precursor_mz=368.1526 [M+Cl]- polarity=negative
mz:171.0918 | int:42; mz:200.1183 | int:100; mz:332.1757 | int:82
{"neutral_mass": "333.1841", "candidate_formulas": "C13H27N5O3S (-0.8 ppm), C16H23F4N3 (+1.2 ppm), C14H20FN9 (+1.9 ppm), C21H23N3O (-2.7 ppm), C13H25ClFN7 (-3.6 ppm); 12 CHNOPSFCl formulas within 5 ppm", "formula": "C21H23N3O", "fragments": "332.1757 C21H22N3O-, 200.1183 C12H14N3-, 171.0918 C11H11N2-", "name": "2-[1-(3,4-dimethylbenzoyl)piperidin-3-yl]-1H-1,3-benzodiazole", "smiles": "Cc1ccc(C(=O)N2CCCC(c3nc4ccccc4[nH]3)C2)cc1C", "instrument": "Orbitrap ID-X", "collision_energy": "NCE 60%"}
